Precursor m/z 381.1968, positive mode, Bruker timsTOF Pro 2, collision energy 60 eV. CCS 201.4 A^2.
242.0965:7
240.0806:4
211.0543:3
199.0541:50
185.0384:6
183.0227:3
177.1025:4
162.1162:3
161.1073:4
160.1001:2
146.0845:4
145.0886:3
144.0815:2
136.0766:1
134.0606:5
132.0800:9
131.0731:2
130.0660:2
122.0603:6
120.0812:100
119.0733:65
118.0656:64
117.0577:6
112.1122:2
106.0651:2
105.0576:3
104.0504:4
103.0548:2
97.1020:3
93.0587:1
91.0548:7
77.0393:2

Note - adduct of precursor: [M+H]+. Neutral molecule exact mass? 380.1882. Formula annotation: C18H28N4O3S. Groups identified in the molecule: aniline nitrogen, sulfonamide, urea, benzene ring, piperazine. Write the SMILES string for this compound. c1(S(N)(=O)=O)ccc(N2CCN(C(=O)NC3CCCC3(C)C)CC2)cc1. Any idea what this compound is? N-(2,2-dimethylcyclopentyl)-4-(4-sulfamoylphenyl)piperazine-1-carboxamide.
